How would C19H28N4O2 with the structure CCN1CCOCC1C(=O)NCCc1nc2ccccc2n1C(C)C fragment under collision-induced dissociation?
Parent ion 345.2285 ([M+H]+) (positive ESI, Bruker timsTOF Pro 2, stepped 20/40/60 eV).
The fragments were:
mz,intensity
345.2300,100
204.1507,5
187.1239,9
145.0769,12
114.0924,77
86.0974,4
84.0818,11
